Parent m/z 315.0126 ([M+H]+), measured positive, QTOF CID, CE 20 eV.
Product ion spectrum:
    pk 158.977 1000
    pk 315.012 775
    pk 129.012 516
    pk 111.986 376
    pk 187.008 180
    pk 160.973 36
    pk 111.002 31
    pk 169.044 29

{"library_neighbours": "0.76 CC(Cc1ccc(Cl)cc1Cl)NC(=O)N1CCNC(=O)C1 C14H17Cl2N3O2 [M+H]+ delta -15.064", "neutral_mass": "314.0047", "formula": "C13H12Cl2N2OS", "fragments": "187.008 C9H9Cl2+, 158.977 C7H5Cl2+, 129.012 C4H5N2OS+, 111.986 C4H2NOS+, 111.002 C4H3N2S+", "smiles": "CC(CNC(=O)c1cscn1)c1c(Cl)cccc1Cl"}
